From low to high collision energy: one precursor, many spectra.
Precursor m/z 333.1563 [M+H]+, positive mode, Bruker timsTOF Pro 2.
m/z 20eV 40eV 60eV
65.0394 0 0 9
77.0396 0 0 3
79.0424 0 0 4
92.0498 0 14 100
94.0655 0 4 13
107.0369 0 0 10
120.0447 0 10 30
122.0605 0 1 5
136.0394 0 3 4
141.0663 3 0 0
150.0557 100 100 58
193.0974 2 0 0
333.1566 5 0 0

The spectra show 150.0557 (C8H8NO2+) as the strongest signal at low energy, with 92.0498 (C6H6N+) taking its place at high energy.
Predicted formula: C16H20N4O4
Predicted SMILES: C1C(c2nc(C)no2)OC(C)CN1C(=O)c1ccc(C)nc1OC
Assigned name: (2R,6R)-4-(2-methoxy-6-methylpyridine-3-carbonyl)-2-methyl-6-(3-methyl-1,2,4-oxadiazol-5-yl)morpholine
